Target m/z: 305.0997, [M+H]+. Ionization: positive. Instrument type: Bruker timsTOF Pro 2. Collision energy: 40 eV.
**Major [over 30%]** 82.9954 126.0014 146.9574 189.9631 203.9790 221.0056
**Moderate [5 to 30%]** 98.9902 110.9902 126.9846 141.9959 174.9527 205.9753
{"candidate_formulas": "C9H21O9P (+0.3 ppm), C10H14F2N6OS (+2.1 ppm), C12H20N2O3S2 (+2.9 ppm), C11H16F4O5 (-3.2 ppm); 56 CHNOPSFCl formulas within 10 ppm", "formula": "C12H20N2O3S2", "precursor_ion": "C12H21N2O3S2+", "fragments": "203.9790 C6H6NO3S2+; 189.9631 C5H4NO3S2+; 146.9574 C4H3O2S2+", "smiles": "CNS(=O)(=O)c1csc(C(=O)NC(C)C(C)(C)C)c1"}
